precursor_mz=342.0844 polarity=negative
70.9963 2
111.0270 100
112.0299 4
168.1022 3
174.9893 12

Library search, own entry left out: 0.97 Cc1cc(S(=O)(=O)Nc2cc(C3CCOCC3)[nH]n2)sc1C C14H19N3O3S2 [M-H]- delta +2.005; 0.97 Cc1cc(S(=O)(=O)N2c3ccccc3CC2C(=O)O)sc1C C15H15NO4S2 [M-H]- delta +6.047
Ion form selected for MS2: [M-H]-
Elemental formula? C15H21NO4S2
What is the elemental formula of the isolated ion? C15H20NO4S2-
Give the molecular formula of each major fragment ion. 174.9893 C6H7O2S2-; 168.1022 C9H14NO2-; 111.0270 C6H7S-
Q: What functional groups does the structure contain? carboxylic acid, sulfonamide, pyrrolidine, thiophene
Candidate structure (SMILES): Cc1cc(C)c(S(=O)(=O)N2C(C(=O)O)CC3CCCCC32)s1
State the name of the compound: 1-[(3,5-dimethylthiophen-2-yl)sulfonyl]-octahydro-1H-indole-2-carboxylic acid
MS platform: Bruker timsTOF Pro 2
Collision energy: 40 eV
CCS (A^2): 176.4
